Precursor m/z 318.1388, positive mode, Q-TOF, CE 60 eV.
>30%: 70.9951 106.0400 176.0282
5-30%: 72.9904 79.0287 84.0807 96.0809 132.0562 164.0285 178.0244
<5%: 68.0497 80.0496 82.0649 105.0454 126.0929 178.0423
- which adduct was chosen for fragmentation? [M+H]+
- Monoisotopic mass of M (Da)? 317.1310
- Any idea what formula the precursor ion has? C15H20N5OS+
- Fragmentation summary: 176.0282 C8H6N3S+; 164.0285 C7H6N3S+; 96.0809 C6H10N+; 84.0807 C5H10N+; 79.0287 C4H3N2+
- Formula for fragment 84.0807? C5H10N+
- Assign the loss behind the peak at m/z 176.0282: C7H14N2O
- Peaks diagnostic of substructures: 84.0807 = tetrahydropyridinium (piperidine type)
- Molecular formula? C15H19N5OS
- RDB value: 9
- Which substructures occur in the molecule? amide, tertiary amine, piperidine, thiazole, pyrimidine
- Suggested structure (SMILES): CC(=O)NC1CCCN(Cc2csc(-c3ncccn3)n2)C1
